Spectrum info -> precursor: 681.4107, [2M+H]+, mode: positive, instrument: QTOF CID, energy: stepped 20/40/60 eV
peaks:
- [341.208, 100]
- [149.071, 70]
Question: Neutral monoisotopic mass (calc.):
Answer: 340.2012
Question: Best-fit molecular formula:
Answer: C18H24N6O
Question: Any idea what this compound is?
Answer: N,N-dimethyl-5-(4-{5H,6H,7H-pyrrolo[2,1-c][1,2,4]triazol-3-yl}piperidine-1-carbonyl)pyridin-2-amine
Question: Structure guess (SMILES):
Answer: CN(C)c1ccc(C(=O)N2CCC(c3nnc4n3CCC4)CC2)cn1
